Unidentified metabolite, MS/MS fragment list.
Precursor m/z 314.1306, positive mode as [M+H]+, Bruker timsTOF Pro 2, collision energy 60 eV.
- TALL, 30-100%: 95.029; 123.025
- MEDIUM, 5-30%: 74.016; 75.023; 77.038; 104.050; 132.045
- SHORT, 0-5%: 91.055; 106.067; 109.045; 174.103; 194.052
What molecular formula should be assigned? C17H16FN3O2. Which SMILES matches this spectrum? O=C(Nc1ccccc1CN1CCNC1=O)c1ccc(F)cc1.
